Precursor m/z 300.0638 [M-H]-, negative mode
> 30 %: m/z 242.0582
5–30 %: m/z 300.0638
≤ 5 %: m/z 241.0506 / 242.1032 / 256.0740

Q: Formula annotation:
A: C13H16ClNO5
Q: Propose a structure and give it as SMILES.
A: COC(C)(C)C(=O)Nc1ccc(OCC(=O)O)c(Cl)c1
Q: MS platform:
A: Orbitrap ID-X
Q: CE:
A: 15% (normalized)
